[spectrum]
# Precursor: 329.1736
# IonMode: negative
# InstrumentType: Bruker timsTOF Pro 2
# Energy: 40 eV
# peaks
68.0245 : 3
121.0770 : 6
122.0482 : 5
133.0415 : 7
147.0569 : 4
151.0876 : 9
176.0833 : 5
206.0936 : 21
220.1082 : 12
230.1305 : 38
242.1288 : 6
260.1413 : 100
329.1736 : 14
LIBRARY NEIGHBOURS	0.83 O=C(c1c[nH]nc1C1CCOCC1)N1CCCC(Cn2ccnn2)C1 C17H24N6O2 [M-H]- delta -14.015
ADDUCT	[M-H]-
CANDIDATE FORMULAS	C16H22N6O2 (+1.4 ppm), C20H26O4 (-6.8 ppm), C9H27FN8S2 (+7.5 ppm), C10H27ClN6O4 (+8.0 ppm), C9H27N6O5P (+8.5 ppm); 36 CHNOPSFCl formulas within 10 ppm
FORMULA	C16H22N6O2
FRAGMENTS	260.1413 C14H18N3O2-, 230.1305 C13H16N3O-, 206.0936 C10H12N3O2-
GROUPS	amide, piperidine, pyrazole
SMILES	O=C(c1c[nH]nc1C1CCOCC1)N1CCCC(n2ccnn2)C1
